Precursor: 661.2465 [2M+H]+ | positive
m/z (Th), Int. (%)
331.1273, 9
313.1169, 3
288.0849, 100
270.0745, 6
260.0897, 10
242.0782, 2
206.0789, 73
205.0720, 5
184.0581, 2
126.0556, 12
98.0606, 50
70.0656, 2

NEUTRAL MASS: 330.1191
FORMULA: C15H17F3N2O3
GROUPS: amide, lactam, benzene ring, trifluoromethyl
SMILES: Cc1ccc(NC(=O)C2CC(=O)N(C)C2)c(OCC(F)(F)F)c1
INSTRUMENT: Bruker timsTOF Pro 2
COLLISION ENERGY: 60 eV
CCS: 236.9
